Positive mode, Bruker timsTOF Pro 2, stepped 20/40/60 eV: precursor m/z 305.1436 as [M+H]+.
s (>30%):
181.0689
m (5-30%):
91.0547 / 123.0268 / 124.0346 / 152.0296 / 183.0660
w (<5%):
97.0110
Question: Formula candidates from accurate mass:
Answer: C15H26ClO2P (+1.4 ppm), C15H20N4OS (+1.8 ppm), C10H15F3N8 (-2.8 ppm), C12H18F6N2 (-3.6 ppm), C13H22FN2O3P (+3.7 ppm); 31 CHNOPSFCl formulas within 10 ppm
Question: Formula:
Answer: C15H20N4OS
Question: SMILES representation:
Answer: CCCc1sc(C(=O)N2CC(n3cncn3)C2)cc1CC
Question: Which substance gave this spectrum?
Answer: 1-[1-(4-ethyl-5-propylthiophene-2-carbonyl)azetidin-3-yl]-1H-1,2,4-triazole
